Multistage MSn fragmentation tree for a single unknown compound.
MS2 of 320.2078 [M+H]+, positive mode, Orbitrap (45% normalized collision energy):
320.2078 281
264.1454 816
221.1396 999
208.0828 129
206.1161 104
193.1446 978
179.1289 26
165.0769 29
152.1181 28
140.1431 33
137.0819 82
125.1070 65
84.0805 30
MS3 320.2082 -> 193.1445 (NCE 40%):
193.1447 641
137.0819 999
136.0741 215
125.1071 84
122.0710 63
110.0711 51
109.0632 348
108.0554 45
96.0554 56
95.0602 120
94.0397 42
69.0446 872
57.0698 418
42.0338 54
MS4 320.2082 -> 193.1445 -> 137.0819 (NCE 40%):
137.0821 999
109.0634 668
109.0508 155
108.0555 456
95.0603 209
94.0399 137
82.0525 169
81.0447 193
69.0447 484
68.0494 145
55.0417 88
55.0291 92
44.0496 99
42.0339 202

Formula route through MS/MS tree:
C16H26N5O2+ -(C6H9NO2)-> C10H17N4+ -(C4H8)-> C6H9N4+
Formula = C16H25N5O2
Smiles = CC(C)CN1CCn2c1nc1c2c(=O)n(CC(C)C)c(=O)n1C
